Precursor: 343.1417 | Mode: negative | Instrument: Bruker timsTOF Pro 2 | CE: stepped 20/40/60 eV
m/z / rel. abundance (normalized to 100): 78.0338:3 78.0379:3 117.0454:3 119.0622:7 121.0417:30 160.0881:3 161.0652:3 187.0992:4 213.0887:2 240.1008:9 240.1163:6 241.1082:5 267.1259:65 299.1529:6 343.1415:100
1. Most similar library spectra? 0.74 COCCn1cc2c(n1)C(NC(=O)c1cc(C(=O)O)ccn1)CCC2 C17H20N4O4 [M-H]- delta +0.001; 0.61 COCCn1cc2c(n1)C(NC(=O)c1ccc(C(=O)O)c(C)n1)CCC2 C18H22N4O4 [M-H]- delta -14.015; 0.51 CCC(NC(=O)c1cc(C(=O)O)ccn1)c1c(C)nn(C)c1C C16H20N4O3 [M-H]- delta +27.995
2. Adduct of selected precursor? [M-H]-
3. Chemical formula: C17H20N4O4
4. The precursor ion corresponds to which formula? C17H19N4O4-
5. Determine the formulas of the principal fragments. 267.1259 C15H15N4O-; 121.0417 C6H5N2O-; 119.0622 C7H7N2-
6. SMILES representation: COCCn1cc2c(n1)C(NC(=O)c1cncc(C(=O)O)c1)CCC2
